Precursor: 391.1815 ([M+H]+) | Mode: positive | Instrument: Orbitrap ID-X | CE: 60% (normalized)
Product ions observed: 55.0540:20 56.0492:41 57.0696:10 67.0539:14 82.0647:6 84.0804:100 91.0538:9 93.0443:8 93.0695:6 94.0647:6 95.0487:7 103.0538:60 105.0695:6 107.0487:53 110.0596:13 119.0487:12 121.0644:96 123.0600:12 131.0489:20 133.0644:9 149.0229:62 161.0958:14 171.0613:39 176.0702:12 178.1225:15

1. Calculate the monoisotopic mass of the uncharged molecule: 390.1755
2. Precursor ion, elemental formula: C21H25F2N2O3+
3. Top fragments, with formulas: 171.0613 C9H9F2O+; 131.0489 C9H7O+; 121.0644 C8H9O+; 107.0487 C7H7O+; 103.0538 C8H7+; 84.0804 C5H10N+; 56.0492 C3H6N+; 55.0540 C4H7+
4. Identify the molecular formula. C21H24F2N2O3
5. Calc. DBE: 10
6. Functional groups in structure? phenol, urea, benzene ring, piperidine
7. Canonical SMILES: CC(NC(=O)N1CCC(c2ccc(O)cc2)CC1)c1cccc(OC(F)F)c1
